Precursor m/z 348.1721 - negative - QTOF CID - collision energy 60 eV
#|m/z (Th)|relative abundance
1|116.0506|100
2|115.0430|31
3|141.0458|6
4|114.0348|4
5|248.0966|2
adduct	[M-H]-
formula	C21H23N3O2
fragments	141.0458 C9H5N2-, 116.0506 C8H6N-, 115.0430 C8H5N-
smiles	CC(C)(C)NC(=O)c1cccc(CNC(=O)c2ccc3[nH]ccc3c2)c1
name	N-{[3-(tert-butylcarbamoyl)phenyl]methyl}-1H-indole-5-carboxamide
